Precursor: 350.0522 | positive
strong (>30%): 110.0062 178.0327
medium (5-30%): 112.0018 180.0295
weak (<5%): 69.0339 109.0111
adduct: [M+H]+
formula: C16H15NO4S2
smiles: Cc1oc(-c2cccs2)nc1COc1ccc(S(C)(=O)=O)cc1
instrument: Bruker timsTOF Pro 2
collision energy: 40 eV
ccs: 176.1
